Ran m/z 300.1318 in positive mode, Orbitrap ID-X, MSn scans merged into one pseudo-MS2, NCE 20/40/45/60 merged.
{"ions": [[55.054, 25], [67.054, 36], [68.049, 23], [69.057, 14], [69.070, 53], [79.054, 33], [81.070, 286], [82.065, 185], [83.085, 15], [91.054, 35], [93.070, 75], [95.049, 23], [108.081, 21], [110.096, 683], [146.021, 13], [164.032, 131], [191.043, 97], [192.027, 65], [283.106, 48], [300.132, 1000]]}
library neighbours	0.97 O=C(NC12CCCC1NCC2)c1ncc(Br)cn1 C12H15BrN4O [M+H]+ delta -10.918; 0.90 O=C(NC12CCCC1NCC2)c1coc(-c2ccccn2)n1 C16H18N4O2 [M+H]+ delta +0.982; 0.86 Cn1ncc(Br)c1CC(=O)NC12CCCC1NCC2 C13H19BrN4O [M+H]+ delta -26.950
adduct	[M+H]+
formula	C14H16F3N3O
fragments	283.106 C14H14F3N2O+, 191.043 C7H6F3N2O+, 110.096 C7H12N+, 93.070 C7H9+, 82.065 C5H8N+, 81.070 C6H9+, 69.070 C5H9+, 67.054 C5H7+
smiles	FC(F)(F)c1ccnc(C(=O)NC23CCCC2NCC3)c1
